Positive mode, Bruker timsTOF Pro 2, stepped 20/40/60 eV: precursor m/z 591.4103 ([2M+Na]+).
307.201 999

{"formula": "C15H28N2O3", "precursor_ion": "C30H56N4NaO6+", "rdbe": "3"}
